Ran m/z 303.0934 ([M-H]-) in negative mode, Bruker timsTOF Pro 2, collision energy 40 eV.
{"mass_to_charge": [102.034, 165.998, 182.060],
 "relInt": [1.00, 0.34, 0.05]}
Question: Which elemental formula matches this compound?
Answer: C14H16N4O2S
Question: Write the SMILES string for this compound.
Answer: c1c(C#N)cccc1S(=O)(=O)N(CC(C)C)c1cn[nH]c1
Question: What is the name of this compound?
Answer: 3-cyano-N-(2-methylpropyl)-N-(1H-pyrazol-4-yl)benzene-1-sulfonamide
